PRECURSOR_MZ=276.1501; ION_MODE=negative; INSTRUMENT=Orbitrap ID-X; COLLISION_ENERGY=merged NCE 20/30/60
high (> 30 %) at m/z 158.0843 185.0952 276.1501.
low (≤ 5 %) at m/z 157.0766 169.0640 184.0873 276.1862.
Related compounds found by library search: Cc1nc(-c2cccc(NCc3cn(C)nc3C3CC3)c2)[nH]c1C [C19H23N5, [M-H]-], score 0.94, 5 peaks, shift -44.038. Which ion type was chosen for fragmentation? [M-H]-. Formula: C18H19N3. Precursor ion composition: C18H18N3-. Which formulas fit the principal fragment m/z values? 185.0952 C11H11N3-; 158.0843 C10H10N2-; 157.0766 C10H9N2-. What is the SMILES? Cc1nc(-c2cccc(NCc3ccccc3)c2)[nH]c1C.
